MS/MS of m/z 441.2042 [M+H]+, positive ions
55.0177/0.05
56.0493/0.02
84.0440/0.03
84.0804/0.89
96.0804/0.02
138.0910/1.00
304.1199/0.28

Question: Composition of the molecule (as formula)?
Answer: C25H24N6O2
Question: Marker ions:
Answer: 84.0804 = tetrahydropyridinium (piperidine type)
Question: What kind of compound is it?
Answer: Benzene and substituted derivatives / Diphenylethers
Question: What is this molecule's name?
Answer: Ibrutinib
Question: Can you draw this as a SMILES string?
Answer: C=CC(=O)N1CCCC(n2nc(-c3ccc(Oc4ccccc4)cc3)c3c(N)ncnc32)C1
Question: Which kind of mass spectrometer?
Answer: Orbitrap ID-X
Question: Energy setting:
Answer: NCE 45
